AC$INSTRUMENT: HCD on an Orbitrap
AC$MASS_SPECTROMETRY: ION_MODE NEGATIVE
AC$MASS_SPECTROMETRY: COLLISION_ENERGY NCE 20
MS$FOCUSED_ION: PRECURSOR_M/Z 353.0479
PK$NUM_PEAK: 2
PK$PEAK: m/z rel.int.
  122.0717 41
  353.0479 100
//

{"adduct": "[M-H]-", "neutral_mass": "354.0553", "precursor_ion": "C14H14ClN4O3S-", "fragments": "122.0717 C6H8N3-", "formula": "C14H15ClN4O3S", "rdbe": "9", "groups": "amide, sulfonamide, benzene ring, pyrazole, aryl chloride", "smiles": "Cc1ccc(Cl)cc1NC(=O)c1cc2n(n1)CCN(C)S2(=O)=O"}
